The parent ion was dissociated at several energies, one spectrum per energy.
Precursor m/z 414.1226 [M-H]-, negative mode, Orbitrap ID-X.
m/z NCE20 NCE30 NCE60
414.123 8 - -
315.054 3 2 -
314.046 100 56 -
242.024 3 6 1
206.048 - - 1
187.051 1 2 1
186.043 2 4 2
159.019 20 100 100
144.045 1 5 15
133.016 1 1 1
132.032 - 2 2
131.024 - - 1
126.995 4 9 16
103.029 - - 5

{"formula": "C21H22ClN3O4", "smiles": "CC(Oc1ccccc1Cl)C(=O)Nc1ccc2onc(CN3CCOCC3)c2c1"}
